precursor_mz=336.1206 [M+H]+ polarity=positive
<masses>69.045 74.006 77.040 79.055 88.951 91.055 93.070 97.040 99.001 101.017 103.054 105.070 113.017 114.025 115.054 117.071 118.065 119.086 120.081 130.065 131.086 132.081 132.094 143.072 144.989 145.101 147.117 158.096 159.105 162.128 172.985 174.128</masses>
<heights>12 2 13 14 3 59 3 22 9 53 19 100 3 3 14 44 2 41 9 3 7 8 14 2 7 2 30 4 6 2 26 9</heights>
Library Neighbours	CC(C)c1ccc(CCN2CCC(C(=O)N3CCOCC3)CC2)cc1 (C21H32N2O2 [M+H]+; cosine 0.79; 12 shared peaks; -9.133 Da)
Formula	C16H21N3OS2
Smiles	C(C)(C)c1ccc(CCNC(=O)CSc2nnc(C)s2)cc1
Instrument	Bruker timsTOF Pro 2
Collision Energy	60 eV
Ccs	180.3
